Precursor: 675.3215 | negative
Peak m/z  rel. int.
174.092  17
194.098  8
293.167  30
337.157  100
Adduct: [2M-H]-
Neutral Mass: 338.1642
Formula: C17H23FN2O4
Fragments: 337.157 C17H22FN2O4-; 293.167 C16H22FN2O2-; 194.098 C11H13FNO-; 174.092 C11H12NO-
Smiles: CC(C)CC(=O)Nc1ccc(C(=O)NC(C(=O)O)C(C)C)cc1F
Instrument: Bruker timsTOF Pro 2
Collision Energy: stepped 20/40/60 eV
Ccs: 263.9
